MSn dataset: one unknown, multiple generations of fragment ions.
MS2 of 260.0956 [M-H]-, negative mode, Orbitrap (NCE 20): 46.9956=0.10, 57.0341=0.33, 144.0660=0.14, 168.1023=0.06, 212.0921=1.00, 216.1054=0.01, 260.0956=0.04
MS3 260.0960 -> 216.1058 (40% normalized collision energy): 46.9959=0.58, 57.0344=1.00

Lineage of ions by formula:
C11H18NO4S- -(CO2)-> C10H18NO2S-
Question: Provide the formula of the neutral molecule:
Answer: C11H19NO4S
Question: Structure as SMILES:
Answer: CSCC(C)C(=O)N1CCOCC1CC(=O)O
